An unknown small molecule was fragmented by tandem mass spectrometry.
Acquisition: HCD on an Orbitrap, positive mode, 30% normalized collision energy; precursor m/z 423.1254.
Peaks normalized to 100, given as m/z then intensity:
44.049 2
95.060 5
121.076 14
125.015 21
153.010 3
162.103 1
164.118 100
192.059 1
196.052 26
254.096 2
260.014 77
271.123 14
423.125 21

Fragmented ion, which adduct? [M+H]+
Chemical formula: C19H23ClN4O3S
Please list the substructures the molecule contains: amide, sulfonamide, benzene ring, pyridine, piperazine, aryl chloride
Identify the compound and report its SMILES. O=C(Cc1ccccc1Cl)NCCS(=O)(=O)N1CCN(c2ccccn2)CC1
